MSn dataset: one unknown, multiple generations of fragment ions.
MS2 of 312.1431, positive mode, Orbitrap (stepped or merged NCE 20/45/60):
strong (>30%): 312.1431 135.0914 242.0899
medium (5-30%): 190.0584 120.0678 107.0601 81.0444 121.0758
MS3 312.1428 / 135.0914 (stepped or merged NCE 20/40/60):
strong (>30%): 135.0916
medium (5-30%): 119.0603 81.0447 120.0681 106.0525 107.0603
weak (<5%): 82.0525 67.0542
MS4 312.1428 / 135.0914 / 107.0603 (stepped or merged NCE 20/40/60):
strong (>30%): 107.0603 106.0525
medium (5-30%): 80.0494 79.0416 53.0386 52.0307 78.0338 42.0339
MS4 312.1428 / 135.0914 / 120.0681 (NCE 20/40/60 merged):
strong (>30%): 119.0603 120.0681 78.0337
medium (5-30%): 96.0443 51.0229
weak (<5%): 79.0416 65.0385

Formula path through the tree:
C14H17F3N5+, minus C6H6F3N3 gives C8H11N2+, minus C2H4 gives C6H7N2+
C14H17F3N5+, minus C6H6F3N3 gives C8H11N2+, minus CH3 gives C7H8N2+
What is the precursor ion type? [M+H]+
Formula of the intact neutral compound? C14H16F3N5
SMILES: Cc1cc(C(F)(F)F)nc(N2CCC(c3ncc[nH]3)CC2)n1
